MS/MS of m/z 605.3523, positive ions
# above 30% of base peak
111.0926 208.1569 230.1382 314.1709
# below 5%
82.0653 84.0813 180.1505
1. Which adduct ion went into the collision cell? [2M+Na]+
2. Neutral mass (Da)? 291.1808
3. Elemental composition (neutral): C13H21N7O
4. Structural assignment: CCCCn1nnnc1CN1CCCC1c1noc(C)n1
5. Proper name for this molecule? 1-butyl-5-{[2-(5-methyl-1,2,4-oxadiazol-3-yl)pyrrolidin-1-yl]methyl}-1H-1,2,3,4-tetrazole
6. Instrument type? Bruker timsTOF Pro 2
7. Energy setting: 40 eV
8. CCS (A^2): 238.8
